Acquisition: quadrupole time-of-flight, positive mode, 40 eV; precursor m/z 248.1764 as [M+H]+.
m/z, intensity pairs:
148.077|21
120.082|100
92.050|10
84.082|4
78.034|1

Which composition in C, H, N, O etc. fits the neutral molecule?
C14H21N3O
Please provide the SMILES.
NC1CCCN(C(=O)CCCc2ccccn2)C1
